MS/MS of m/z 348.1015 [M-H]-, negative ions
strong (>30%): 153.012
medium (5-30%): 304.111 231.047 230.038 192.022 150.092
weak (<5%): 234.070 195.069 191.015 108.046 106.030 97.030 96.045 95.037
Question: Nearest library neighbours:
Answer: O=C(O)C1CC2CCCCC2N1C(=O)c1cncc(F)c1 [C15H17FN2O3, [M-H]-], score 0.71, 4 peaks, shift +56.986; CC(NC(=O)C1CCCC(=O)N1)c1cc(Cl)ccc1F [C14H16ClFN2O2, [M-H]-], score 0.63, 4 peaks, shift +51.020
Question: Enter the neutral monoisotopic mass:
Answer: 349.1081
Question: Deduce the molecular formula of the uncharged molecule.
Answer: C18H20ClNO4
Question: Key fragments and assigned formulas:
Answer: 304.111 C17H19ClNO2-; 230.038 C13H9ClNO-; 153.012 C8H6ClO-; 150.092 C9H12NO-; 108.046 C6H6NO-
Question: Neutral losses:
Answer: CO2 (carbon dioxide) to 304.111
Question: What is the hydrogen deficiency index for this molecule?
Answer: 9
Question: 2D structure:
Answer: CC1(C)COC(c2cccc(Cl)c2)CN1Cc1ccc(C(=O)O)o1
Question: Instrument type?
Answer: Bruker timsTOF Pro 2
Question: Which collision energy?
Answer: 40 eV
Question: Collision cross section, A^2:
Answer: 186.7
